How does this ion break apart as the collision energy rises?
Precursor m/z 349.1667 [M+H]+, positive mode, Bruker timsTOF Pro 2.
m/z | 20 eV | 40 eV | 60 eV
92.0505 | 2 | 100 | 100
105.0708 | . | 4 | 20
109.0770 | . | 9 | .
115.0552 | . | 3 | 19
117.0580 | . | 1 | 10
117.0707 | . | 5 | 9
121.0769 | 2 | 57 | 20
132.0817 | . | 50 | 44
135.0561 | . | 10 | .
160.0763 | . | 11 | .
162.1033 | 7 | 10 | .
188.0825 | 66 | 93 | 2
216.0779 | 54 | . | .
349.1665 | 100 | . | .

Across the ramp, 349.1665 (C20H21N4O2+) is the base peak at the low end and 92.0505 (C6H6N+) at the high end.
State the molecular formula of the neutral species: C20H20N4O2
Putative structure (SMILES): c1cc(NC(=O)C(=O)N(CCC#N)Cc2ccccn2)cc2c1CCC2
